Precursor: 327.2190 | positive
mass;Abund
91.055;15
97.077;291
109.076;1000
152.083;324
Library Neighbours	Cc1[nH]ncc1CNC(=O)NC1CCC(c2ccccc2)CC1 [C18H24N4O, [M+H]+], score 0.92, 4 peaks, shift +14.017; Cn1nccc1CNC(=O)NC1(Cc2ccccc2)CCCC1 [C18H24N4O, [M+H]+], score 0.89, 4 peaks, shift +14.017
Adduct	[M+H]+
Neutral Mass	326.2107
Formula	C19H26N4O
Fragments	152.083 C7H10N3O+; 109.076 C6H9N2+; 97.077 C5H9N2+
Smiles	Cc1c(CNC(=O)NC2CCC(Cc3ccccc3)C2)cnn1C
Name	1-(3-benzylcyclopentyl)-3-[(1,5-dimethyl-1H-pyrazol-4-yl)methyl]urea
Instrument	Bruker timsTOF Pro 2
Collision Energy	40 eV
Ccs	175.9
